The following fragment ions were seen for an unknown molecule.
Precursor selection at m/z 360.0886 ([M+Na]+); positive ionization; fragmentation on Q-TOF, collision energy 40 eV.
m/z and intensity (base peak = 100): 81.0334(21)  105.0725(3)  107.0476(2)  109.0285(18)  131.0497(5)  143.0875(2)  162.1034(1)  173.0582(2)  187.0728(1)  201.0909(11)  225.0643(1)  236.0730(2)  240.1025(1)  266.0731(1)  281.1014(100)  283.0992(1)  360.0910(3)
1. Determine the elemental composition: C16H19NO5S
2. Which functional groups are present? amide, benzene ring, furan
3. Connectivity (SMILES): CCOc1ccccc1CNC(=O)c1ccc(CS(C)(=O)=O)o1
